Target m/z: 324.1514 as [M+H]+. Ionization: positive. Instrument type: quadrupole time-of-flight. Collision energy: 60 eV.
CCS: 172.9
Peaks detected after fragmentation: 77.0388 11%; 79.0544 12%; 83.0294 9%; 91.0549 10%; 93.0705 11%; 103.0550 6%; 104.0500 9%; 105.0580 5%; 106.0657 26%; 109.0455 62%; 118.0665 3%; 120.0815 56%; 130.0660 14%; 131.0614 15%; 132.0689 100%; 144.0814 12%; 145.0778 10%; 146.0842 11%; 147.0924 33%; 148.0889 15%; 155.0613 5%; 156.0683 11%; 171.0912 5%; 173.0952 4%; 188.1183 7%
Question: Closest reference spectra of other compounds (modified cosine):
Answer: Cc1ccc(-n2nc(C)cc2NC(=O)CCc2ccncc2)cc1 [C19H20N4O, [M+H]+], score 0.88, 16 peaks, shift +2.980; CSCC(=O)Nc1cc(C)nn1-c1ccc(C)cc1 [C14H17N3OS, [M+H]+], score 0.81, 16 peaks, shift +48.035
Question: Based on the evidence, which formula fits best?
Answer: C19H18FN3O
Question: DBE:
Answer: 12
Question: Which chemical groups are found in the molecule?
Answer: amide; benzene ring; pyrazole; aryl fluoride
Question: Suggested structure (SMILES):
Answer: Cc1ccc(-n2nc(C)cc2NC(=O)Cc2ccccc2F)cc1
